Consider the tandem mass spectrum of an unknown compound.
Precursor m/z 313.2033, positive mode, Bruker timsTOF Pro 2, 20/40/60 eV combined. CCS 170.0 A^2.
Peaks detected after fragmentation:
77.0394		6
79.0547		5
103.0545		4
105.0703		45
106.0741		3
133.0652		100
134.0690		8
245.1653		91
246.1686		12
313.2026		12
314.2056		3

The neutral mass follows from [M+H]+ as 313.2033 - 1.0073 = 312.1960 Da.
Exam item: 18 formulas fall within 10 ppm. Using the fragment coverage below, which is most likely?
C15H25FN4O2 -0.4 ppm, 57%
C16H29N2O2P -2.1 ppm, 59%
C18H24N4O +3.2 ppm, 89%
C8H22F2N10O +4.5 ppm, 69%
We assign C18H24N4O, which fits the MS/MS peaks best (+3.2 ppm; RDBE = 9).
Explained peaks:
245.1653 C15H21N2O+, loss of C3H4N2
133.0652 C9H9O+, loss of C9H16N4
105.0703 C8H9+, loss of C10H16N4O
103.0545 C8H7+, loss of C10H18N4O
79.0547 C6H7+, loss of C12H18N4O
77.0394 C6H5+, loss of C12H20N4O; phenyl
Rough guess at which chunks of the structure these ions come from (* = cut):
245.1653 *C1CN(C(=O)c2c(C)cccc2C)CCN1CC
133.0652 *C(=O)c1c(C)cccc1C
105.0703 *c1c(C)cccc1C
103.0545 *c1c(C)cccc1C
Hence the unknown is C1CN(CC)C(c2ncc[nH]2)CN1C(=O)c1c(C)cccc1C, corresponding to C18H24N4O.
